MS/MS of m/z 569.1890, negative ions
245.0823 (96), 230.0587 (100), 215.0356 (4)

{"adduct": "[M-H]-", "formula": "C26H34O14", "fragments": "245.0823 C14H13O4-, 230.0587 C13H10O4-", "groups": "ketone, phenol, alcohol, methoxy, glycoside, benzene ring", "smiles": "COc1cc(OC2OC(COC3OC(CO)C(O)C(O)C3O)C(O)C(O)C2O)c2c(O)c(C(C)=O)c(C)cc2c1", "name": "Torachrysone gentiobioside", "main_genus": "Senna", "instrument": "Orbitrap ID-X", "collision_energy": "60% (normalized)"}
